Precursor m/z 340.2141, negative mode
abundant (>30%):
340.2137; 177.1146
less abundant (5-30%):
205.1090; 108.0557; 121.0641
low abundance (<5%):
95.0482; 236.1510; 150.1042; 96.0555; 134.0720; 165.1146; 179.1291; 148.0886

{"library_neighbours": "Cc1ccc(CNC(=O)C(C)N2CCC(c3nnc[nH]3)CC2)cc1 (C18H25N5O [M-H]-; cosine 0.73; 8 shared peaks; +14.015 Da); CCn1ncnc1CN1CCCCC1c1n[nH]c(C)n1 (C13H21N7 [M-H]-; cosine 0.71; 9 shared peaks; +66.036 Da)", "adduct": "[M-H]-", "neutral_mass": "341.2216", "candidate_formulas": "C19H27N5O (-0.5 ppm), C18H31NO5 (+3.4 ppm), C14H33FN3O3P (-8.7 ppm); 18 CHNOPSFCl formulas within 10 ppm", "formula": "C19H27N5O", "fragments": "236.1510 C11H18N5O-; 205.1090 C10H13N4O-; 177.1146 C9H13N4-; 150.1042 C8H12N3-; 108.0557 C5H6N3-; 95.0482 C6H7O-", "smiles": "Cc1nc(C2CCCCN2CC(=O)N(C)Cc2ccccc2C)n[nH]1", "instrument": "Bruker timsTOF Pro 2", "collision_energy": "20/40/60 eV combined", "ccs": "194.7"}
